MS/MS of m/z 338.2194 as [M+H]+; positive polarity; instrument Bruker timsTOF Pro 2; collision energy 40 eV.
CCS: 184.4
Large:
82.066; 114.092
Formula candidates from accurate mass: C16H27N5O3 (+2.2 ppm), C14H32N3O4P (-2.7 ppm), C15H32ClN3O3 (-3.3 ppm), C14H24FN9 (-5.2 ppm); 16 CHNOPSFCl formulas within 10 ppm
What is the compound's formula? C16H27N5O3
Does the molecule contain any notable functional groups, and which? amide, methoxy, tertiary amine, piperazine, pyrrolidine
Elucidated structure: CCc1nc(CN2CCN(C(=O)C3CC(OC)CN3C)CC2)no1
